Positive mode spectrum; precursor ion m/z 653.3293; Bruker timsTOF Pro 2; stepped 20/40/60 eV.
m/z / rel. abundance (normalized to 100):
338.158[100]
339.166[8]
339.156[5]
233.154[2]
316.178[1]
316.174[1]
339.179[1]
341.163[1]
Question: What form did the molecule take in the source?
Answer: [2M+Na]+
Question: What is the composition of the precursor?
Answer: C32H42N10NaO4+
Question: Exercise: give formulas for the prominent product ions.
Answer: 338.158 C16H21N5NaO2+
Question: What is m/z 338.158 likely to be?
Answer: C16H21N5NaO2+
Question: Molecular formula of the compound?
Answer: C16H21N5O2
Question: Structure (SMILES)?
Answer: CN1CCOC(C(=O)NCCc2nc(-c3ccccc3)n[nH]2)C1
